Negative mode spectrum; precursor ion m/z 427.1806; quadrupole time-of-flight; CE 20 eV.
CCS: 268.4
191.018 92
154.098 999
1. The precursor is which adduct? [M-H]-
2. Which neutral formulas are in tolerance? C22H28N4O3S (-0.8 ppm), C20H35Cl2FO4 (-4.1 ppm), C18H30F2O9 (+4.9 ppm), C16H28ClF3N6O2 (-8.3 ppm); 149 CHNOPSFCl formulas within 10 ppm
3. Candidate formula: C22H28N4O3S
4. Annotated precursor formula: C22H27N4O3S-
5. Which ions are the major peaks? 191.018 C10H7O2S-, 154.098 C7H12N3O-
6. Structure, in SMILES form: n1c(C2(NS(=O)(=O)c3cccc4ccccc34)CCCC2)noc1CN(CC)CC
